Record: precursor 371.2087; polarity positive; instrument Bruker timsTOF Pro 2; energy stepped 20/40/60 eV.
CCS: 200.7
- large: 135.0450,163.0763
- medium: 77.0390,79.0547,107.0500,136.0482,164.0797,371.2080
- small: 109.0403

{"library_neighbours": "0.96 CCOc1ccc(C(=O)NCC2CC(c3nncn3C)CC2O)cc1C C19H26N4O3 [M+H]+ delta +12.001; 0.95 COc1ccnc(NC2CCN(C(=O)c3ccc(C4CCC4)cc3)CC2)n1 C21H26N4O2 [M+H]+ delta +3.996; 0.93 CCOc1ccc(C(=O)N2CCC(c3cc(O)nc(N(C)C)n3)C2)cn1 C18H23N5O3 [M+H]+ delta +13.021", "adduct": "[M+H]+", "formula": "C20H26N4O3", "smiles": "O=C(c1ccc(OCC)c(C)c1)N1CCC(NC(=O)c2cnn(C)c2)CC1"}
